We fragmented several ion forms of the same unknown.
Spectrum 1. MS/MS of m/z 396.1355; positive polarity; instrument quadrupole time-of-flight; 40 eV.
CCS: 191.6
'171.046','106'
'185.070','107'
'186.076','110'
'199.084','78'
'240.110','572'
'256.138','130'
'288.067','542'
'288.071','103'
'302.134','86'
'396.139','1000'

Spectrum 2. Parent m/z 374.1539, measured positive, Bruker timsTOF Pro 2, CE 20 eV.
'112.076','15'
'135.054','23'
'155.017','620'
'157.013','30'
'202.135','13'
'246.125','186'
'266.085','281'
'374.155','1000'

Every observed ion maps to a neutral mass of 373.1463 from 396.1355 as [M+Na]+, 373.1466 from 374.1539 as [M+H]+.
{"formula": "C19H23N3O3S", "fragments": "from the [M+Na]+ precursor, 302.134 C16H20N3OS+; 288.067 C13H15NNaO3S+; 240.110 C12H15N3NaO+; 186.076 C9H11N2NaO+; 185.070 C9H10N2NaO+", "smiles": "COc1cc(C)sc1C(=O)N1CCCC(C(=O)Nc2ccc(C)cn2)C1", "name": "1-(3-methoxy-5-methylthiophene-2-carbonyl)-N-(5-methylpyridin-2-yl)piperidine-3-carboxamide"}
